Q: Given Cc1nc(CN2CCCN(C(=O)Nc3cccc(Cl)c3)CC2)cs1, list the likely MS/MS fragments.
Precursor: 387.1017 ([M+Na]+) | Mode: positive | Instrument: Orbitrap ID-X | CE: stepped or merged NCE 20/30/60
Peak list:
m/e | norm. int. | ion
--- | --- | ---
127.0321 | 0.10 | C5H7N2S+
155.0270 | 0.24 | 
156.0299 | 0.07 | 
197.0374 | 0.07 | 
234.1035 | 1.00 | C10H17N3NaS+
387.1018 | 0.22 | C17H21ClN4NaOS+
